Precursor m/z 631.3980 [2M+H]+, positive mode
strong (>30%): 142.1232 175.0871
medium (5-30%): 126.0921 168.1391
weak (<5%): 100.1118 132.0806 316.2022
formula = C18H25N3O2
precursor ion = C36H51N6O4+
fragments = 175.0871 C10H11N2O+, 168.1391 C10H18NO+, 142.1232 C8H16NO+
rdbe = 8
smiles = CC(CC(=O)N1CCCCCC1)Nc1ccc2c(c1)C(=O)NC2
instrument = Bruker timsTOF Pro 2
collision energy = 60 eV
ccs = 251.8
